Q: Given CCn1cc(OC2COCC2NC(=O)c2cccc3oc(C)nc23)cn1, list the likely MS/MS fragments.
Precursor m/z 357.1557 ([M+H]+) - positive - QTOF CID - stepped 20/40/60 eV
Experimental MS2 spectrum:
91.018	72
104.050	26	C7H6N+
106.029	60	C6H4NO+
132.045	307	C8H6NO+
159.056	28	C9H7N2O+
160.040	999	C9H6NO2+
181.098	88	C9H13N2O2+
339.145	62	C18H19N4O3+
357.156	293	C18H21N4O4+
